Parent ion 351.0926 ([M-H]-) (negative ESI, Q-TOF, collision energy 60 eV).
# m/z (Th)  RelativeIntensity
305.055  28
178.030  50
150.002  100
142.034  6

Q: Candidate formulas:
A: C18H16N4O2S (+1.4 ppm), C11H20ClF3N2O5 (-4.0 ppm), C10H14F6N4O3 (+8.1 ppm); 111 CHNOPSFCl formulas within 10 ppm
Q: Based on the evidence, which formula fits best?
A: C18H16N4O2S
Q: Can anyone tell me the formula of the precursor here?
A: C18H15N4O2S-
Q: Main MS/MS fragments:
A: 150.002 C7H4NOS-
Q: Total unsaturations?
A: 13
Q: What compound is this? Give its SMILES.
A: NC(=O)c1c(NC(=O)c2cnc3ccccc3n2)sc2c1CCCC2
Q: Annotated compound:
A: N-(3-carbamoyl-4,5,6,7-tetrahydro-1-benzothiophen-2-yl)quinoxaline-2-carboxamide
